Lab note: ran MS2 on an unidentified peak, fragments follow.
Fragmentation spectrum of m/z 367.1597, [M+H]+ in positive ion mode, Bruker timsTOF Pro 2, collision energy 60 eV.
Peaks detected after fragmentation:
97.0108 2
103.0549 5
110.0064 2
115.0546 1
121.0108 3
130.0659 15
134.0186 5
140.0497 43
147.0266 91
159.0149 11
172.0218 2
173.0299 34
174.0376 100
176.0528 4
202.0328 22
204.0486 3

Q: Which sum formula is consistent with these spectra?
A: C20H22N4OS
Q: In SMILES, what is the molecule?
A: Cc1nc(-c2ccsc2)ccc1C(=O)N1CCC(Cn2cccn2)CC1
